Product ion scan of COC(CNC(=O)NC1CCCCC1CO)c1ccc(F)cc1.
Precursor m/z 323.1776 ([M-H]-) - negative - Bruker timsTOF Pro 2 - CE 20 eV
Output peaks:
mz = [109.065,128.106,135.044,136.057,154.087,171.114,291.153,323.180]
intensity = [0.05,0.03,0.03,1.00,0.25,0.40,0.05,0.22]
label = ["C7H9O-","","","C8H7FN-","C8H12NO2-","C8H15N2O2-","C16H20FN2O2-","C17H24FN2O3-"]
CCS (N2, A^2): 179.6
